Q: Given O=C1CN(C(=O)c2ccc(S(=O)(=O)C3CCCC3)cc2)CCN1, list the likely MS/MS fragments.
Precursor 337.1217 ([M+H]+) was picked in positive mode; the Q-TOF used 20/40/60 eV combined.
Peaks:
# m/z (Th),Relative intensity,Ion
93.034,8,
104.026,24,C7H4O+
121.029,47,
123.998,9,C6H4OS+
147.069,84,C9H9NO+
151.994,46,C7H4O2S+
168.996,18,C7H5O3S+
194.027,6,C9H8NO2S+
209.016,7,
212.038,58,C9H10NO3S+
223.055,7,C10H11N2O2S+
237.058,25,C12H13O3S+
251.049,100,C11H11N2O3S+
280.101,47,C14H18NO3S+
309.126,21,C15H21N2O3S+
337.122,45,C16H21N2O4S+
CCS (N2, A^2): 188.1
